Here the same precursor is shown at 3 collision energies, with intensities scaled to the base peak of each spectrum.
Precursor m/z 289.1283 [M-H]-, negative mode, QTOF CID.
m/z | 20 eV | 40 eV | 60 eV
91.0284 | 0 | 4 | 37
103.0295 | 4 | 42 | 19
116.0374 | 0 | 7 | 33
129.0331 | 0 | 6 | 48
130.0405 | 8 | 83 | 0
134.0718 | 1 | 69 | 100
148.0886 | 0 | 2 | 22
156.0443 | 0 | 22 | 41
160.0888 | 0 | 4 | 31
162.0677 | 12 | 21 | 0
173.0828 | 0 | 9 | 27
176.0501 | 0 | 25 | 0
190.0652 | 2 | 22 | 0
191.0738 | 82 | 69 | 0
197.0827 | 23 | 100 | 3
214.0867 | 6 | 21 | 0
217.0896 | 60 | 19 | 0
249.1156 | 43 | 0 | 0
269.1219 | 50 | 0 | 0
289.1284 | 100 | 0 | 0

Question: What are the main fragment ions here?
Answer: 269.1219 C12H15F2N4O-; 249.1156 C12H14FN4O-; 217.0896 C11H10FN4-; 191.0738 C9H8FN4-; 162.0677 C8H8N3O-; 130.0405 C7H4N3-; 116.0374 C7H4N2-; 103.0295 C6H3N2-
Question: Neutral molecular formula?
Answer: C12H17F3N4O
Question: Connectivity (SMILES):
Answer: COC1CC(c2nc(C3CC3)n[nH]2)N(CC(F)(F)F)C1
